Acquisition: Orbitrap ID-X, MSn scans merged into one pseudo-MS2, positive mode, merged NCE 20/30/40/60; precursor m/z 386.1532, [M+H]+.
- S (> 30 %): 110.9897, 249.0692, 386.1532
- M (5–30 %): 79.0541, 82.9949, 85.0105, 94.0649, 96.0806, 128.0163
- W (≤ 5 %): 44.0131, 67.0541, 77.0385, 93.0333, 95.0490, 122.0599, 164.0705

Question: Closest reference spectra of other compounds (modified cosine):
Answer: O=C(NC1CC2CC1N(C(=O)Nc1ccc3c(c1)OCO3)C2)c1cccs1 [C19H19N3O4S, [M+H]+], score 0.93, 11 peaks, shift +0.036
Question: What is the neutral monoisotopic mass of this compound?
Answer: 385.1460
Question: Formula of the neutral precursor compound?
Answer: C20H23N3O3S
Question: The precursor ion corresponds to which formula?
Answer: C20H24N3O3S+
Question: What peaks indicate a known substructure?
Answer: 77.0385 = phenyl
Question: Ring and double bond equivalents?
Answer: 11
Question: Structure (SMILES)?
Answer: COc1ccc(C)cc1NC(=O)N1CC2CC(NC(=O)c3cccs3)C1C2
